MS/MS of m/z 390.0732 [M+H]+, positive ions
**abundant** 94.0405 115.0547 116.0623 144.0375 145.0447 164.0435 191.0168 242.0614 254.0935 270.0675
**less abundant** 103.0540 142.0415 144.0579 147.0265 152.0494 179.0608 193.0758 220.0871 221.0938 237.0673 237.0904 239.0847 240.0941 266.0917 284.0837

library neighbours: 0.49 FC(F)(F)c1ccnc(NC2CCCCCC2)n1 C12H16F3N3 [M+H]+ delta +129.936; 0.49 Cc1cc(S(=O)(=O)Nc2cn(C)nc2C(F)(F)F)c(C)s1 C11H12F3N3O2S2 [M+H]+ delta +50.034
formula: C15H14F3N3O4S
fragments: 164.0435 C5H5F3N3+; 115.0547 C9H7+; 103.0540 C8H7+; 94.0405 C4H4N3+
smiles: Cn1cc(NS(=O)(=O)c2cc(C(=O)O)cc3c2CCC3)c(C(F)(F)F)n1
instrument: Bruker timsTOF Pro 2
collision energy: 60 eV
ccs: 176.4
